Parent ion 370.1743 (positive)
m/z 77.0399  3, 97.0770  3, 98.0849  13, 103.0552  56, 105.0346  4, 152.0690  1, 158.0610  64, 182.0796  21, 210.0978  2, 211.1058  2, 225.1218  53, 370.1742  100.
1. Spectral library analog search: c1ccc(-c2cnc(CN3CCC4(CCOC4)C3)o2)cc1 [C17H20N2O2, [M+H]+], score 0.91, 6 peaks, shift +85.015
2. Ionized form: [M+H]+
3. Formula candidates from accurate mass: C13H20FN9O3 (-0.8 ppm), C18H22F3N3O2 (+1.7 ppm), C16H27N5OS2 (+3.6 ppm), C16H30ClFNO3P (+9.3 ppm); 68 CHNOPSFCl formulas within 10 ppm
4. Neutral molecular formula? C18H22F3N3O2
5. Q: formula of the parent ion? C18H23F3N3O2+
6. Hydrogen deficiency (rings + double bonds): 8
7. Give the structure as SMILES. FC(F)(F)CC(O)CN1CCN(Cc2nc(-c3ccccc3)co2)CC1
8. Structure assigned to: 4,4,4-trifluoro-1-{4-[(4-phenyl-1,3-oxazol-2-yl)methyl]piperazin-1-yl}butan-2-ol
9. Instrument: Bruker timsTOF Pro 2
10. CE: stepped 20/40/60 eV
11. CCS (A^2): 188.3
